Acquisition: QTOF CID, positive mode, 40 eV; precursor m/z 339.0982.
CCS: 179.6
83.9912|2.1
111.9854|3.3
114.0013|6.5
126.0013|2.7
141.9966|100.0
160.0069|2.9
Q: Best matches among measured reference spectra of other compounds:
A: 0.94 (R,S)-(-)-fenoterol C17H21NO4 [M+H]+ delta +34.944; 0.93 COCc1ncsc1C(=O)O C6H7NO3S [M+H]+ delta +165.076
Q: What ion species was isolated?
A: [M+H]+
Q: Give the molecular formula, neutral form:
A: C16H16F2N2O2S
Q: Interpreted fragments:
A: 141.9966 C5H4NO2S+, 114.0013 C4H4NOS+, 111.9854 C4H2NOS+
Q: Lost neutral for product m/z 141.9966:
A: C11H13F2N
Q: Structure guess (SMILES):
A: O=C(c1csc(CO)n1)N1CCC(c2ccc(F)c(F)c2)CC1
